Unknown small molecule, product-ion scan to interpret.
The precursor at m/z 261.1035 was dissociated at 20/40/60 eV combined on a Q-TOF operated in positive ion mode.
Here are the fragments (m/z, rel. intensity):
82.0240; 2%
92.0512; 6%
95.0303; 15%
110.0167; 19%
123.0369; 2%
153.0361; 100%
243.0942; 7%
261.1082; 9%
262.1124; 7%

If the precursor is [M+H]+, then M = 261.1035 - 1.0073 = 260.0962 Da.
Mass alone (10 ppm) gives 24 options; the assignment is C14H13FN2O2, error +0.5 ppm, RDBE 9.
The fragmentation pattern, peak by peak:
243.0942 C14H12FN2O+, loss of water (H2O)
153.0361 C8H6FO2+, loss of C6H8N2
110.0167 C6H3FO+, loss of C8H11N2O
95.0303 C6H4F+, loss of C8H10N2O2
Annotated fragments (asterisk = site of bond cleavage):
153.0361 *C(=O)c1ccc(OC)cc1F
110.0167 *Oc1ccc(*)c(F)c1
95.0303 *c1ccc(*)c(F)c1
ID: COc1ccc(C(=O)NCc2ccccn2)c(F)c1  FORMULA: C14H13FN2O2
